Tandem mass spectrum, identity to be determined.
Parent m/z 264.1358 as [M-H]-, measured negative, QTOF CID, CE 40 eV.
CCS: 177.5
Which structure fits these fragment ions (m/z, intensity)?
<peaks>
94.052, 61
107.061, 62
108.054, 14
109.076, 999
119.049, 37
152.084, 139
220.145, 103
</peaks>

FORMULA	C13H19N3O3
GROUPS	carboxylic acid, amide, pyrrolidine, pyrazole
SMILES	Cc1nn(C)c(C)c1C(=O)N1CCC(C)(C(=O)O)C1
